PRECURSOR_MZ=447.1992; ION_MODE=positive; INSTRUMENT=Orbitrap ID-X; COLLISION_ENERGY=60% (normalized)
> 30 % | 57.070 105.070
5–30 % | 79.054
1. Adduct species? [M+Na]+
2. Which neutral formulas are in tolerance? C18H28F4N4O3 (+0.5 ppm), C22H32O8 (+0.6 ppm), C23H34ClFN2S (-3.6 ppm); 57 CHNOPSFCl formulas within 5 ppm
3. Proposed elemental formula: C22H32O8
4. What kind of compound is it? Monoterpenoids
5. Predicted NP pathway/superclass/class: Terpenoids; Monoterpenoids; Iridoids monoterpenoids
6. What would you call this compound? Didrovaltrate
7. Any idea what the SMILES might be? CC(=O)OC1CC2C(COC(=O)CC(C)C)=COC(OC(=O)CC(C)C)C2C12CO2
